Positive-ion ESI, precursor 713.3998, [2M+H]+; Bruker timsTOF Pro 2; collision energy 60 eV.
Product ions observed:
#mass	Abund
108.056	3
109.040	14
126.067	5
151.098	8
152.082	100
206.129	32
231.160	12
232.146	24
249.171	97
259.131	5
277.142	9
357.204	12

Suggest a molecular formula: C18H24N6O2
Q: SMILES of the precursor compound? Cc1cn[nH]c1C(=O)N1CCN(C(=O)c2[nH]ncc2C)C2CCCCC21
